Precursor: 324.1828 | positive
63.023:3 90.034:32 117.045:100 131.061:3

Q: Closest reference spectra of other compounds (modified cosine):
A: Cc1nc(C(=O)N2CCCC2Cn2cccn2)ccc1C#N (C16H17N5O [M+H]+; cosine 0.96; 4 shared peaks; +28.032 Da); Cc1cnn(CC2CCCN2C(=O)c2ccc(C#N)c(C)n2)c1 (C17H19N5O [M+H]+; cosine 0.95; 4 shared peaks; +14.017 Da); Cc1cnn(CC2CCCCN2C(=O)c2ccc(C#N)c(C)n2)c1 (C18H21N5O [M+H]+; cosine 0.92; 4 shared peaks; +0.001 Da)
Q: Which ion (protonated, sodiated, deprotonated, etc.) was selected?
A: [M+H]+
Q: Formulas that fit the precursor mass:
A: C18H21N5O (+2.8 ppm), C17H26ClN3O (-2.8 ppm), C14H26FNO6 (+3.4 ppm), C12H23F2N5O3 (-4.2 ppm), C15H25N5OS (-7.6 ppm); 21 CHNOPSFCl formulas within 10 ppm
Q: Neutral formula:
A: C18H21N5O
Q: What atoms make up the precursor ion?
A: C18H22N5O+
Q: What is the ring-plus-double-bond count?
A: 11
Q: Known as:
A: 6-{2-[(3,5-dimethyl-1H-pyrazol-1-yl)methyl]pyrrolidine-1-carbonyl}-2-methylpyridine-3-carbonitrile
Q: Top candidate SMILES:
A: Cc1cc(C)n(CC2CCCN2C(=O)c2ccc(C#N)c(C)n2)n1
Q: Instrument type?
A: Bruker timsTOF Pro 2
Q: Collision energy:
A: 60 eV
Q: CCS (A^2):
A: 182.7
